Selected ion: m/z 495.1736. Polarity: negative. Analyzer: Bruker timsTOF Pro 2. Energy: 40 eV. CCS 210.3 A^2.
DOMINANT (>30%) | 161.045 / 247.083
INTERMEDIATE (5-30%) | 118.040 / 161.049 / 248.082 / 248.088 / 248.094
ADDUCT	[2M-H]-
FORMULA	C11H12N4O3
FRAGMENTS	247.083 C11H11N4O3-; 118.040 C6H4N3-
SMILES	CC(CNC(=O)c1ccc2[nH]nnc2c1)C(=O)O
NAME	3-[(1H-1,2,3-benzotriazol-5-yl)formamido]-2-methylpropanoic acid
